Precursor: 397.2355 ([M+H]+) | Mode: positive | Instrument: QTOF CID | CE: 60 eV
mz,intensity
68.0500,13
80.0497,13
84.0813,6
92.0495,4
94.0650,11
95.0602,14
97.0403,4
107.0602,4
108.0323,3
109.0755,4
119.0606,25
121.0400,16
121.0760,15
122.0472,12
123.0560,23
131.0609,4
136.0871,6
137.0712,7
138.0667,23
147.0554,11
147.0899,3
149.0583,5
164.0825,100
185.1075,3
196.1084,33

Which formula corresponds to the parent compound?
C21H28N6O2
Groups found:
methoxy, urea, pyridine, piperidine, pyrazole
Q: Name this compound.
N-[1-(2-methoxyethyl)-3,5-dimethyl-1H-pyrazol-4-yl]-4-{1H-pyrrolo[2,3-b]pyridin-3-yl}piperidine-1-carboxamide
What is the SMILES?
COCCn1nc(C)c(NC(=O)N2CCC(c3c[nH]c4ncccc34)CC2)c1C
